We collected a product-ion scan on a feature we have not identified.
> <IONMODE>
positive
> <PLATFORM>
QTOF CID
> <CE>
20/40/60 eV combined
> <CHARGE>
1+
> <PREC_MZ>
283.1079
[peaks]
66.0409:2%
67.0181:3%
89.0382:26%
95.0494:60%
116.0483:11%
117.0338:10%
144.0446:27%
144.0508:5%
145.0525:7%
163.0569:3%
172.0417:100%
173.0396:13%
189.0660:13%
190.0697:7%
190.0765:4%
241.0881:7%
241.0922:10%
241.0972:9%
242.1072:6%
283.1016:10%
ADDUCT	[M+H-H2O]+
FORMULA	C16H16N2O4
SMILES	O=C(O)CC1(NC(=O)c2cccc(-c3cnco3)c2)CCC1
NAME	2-{1-[3-(1,3-oxazol-5-yl)benzamido]cyclobutyl}acetic acid
